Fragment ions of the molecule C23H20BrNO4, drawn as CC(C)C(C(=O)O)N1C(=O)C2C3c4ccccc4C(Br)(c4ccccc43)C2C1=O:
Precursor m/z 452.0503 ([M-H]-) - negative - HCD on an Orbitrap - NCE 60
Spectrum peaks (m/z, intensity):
strong (>30%): 78.918
medium (5-30%): 96.008 109.016
